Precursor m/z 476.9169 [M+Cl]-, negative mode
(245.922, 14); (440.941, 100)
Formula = C16H15BrN2O2S3
Fragments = 440.941 C16H14BrN2O2S3-, 245.922 C7H5BrNO2S-
Smiles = c1(Br)ccc(CNS(=O)(=O)c2cc(-c3csc(C)n3)sc2C)cc1
Name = N-[(4-bromophenyl)methyl]-2-methyl-5-(2-methyl-1,3-thiazol-4-yl)thiophene-3-sulfonamide
Instrument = Orbitrap ID-X
Collision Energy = NCE 20
